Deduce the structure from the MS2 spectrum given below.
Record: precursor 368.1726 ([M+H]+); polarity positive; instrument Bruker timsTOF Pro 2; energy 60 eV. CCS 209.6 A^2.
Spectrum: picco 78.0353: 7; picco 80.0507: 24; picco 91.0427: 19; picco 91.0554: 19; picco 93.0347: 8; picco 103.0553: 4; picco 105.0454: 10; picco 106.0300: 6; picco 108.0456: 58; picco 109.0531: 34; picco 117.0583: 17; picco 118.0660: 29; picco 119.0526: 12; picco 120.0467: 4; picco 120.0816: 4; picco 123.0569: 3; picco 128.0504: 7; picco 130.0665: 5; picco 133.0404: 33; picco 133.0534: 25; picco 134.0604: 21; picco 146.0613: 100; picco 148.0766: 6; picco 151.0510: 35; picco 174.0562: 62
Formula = C19H21N5O3
Smiles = Cc1c(C(=O)NCc2ccc(O)nc2)nnn1-c1ccc(OC(C)C)cc1
Name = N-[(6-hydroxypyridin-3-yl)methyl]-5-methyl-1-[4-(propan-2-yloxy)phenyl]-1H-1,2,3-triazole-4-carboxamide
